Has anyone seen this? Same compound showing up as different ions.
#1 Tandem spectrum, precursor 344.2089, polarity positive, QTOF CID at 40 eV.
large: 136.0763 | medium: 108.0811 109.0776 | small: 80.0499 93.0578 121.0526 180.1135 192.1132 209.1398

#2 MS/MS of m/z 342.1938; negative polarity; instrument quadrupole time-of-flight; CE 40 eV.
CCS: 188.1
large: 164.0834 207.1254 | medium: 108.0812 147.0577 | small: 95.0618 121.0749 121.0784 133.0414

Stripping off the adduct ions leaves 343.2016 from 344.2089 as [M+H]+, 343.2011 from 342.1938 as [M-H]-.
Provide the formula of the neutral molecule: C18H25N5O2
Which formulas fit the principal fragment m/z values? from the [M-H]- precursor, 207.1254 C10H15N4O-; 164.0834 C8H10N3O-; 147.0577 C8H7N2O-; 108.0812 C7H10N-; 95.0618 C5H7N2-
What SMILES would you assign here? C1C(c2cnn(C)c2C)C(C(N)=O)CN1C(=O)c1cc[nH]c1C(C)C
